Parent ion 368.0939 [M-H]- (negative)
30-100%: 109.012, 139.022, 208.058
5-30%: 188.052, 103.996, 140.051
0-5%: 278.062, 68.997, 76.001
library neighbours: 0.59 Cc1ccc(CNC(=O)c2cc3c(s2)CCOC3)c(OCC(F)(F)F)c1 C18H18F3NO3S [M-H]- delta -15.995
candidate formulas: C16H12F5N5 (-0.3 ppm), C18H18F3NO2S (+0.4 ppm), C11H18F2N5O5P (-0.5 ppm), C11H15F4N7OS (+4.6 ppm), C17H20FNO5S (-9.3 ppm); 118 CHNOPSFCl formulas within 10 ppm
formula: C18H18F3NO2S
precursor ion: C18H17F3NO2S-
groups: amide, benzene ring, thiophene, trifluoromethyl
smiles: FC(F)(F)C(CCc1ccccc1)NC(=O)c1cc2c(s1)CCOC2
instrument: Bruker timsTOF Pro 2
collision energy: 40 eV
ccs: 189.6
